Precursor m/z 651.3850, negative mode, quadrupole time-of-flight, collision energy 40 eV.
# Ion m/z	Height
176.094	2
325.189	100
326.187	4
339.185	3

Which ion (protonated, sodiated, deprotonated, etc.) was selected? [2M-H]-. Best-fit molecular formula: C16H22N8. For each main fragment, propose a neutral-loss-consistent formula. 325.189 C16H21N8-. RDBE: 10. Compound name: 3-(5-methyl-1H-1,2,4-triazol-3-yl)-1-[5-(propan-2-yl)-[1,2,4]triazolo[1,5-a]pyrimidin-7-yl]piperidine. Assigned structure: Cc1nc(C2CCCN(c3cc(C(C)C)nc4ncnn34)C2)n[nH]1.
